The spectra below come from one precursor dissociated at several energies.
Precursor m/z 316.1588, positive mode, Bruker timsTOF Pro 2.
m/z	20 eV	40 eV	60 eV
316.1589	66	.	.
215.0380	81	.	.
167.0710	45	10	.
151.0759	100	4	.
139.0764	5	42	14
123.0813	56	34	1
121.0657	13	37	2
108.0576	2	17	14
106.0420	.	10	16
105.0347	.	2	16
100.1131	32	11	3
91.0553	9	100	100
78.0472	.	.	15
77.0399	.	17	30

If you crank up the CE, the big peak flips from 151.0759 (C9H11O2+) to 91.0553 (C7H7+).
adduct: [M+H]+
formula: C15H25NO4S
smiles: O=S(=O)(c1cc(OC)c(C)cc1OC)N(CCC)CCC
